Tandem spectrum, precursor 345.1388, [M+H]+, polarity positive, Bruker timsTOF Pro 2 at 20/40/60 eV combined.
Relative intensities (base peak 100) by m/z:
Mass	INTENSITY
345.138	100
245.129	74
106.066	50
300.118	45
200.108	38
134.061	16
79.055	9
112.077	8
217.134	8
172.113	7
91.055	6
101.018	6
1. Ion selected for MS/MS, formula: C17H21N4O2S+
2. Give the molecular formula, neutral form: C17H20N4O2S
3. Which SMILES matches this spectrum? NC(=O)C(c1ccccc1)N1CCC(C(=O)Nc2nccs2)CC1
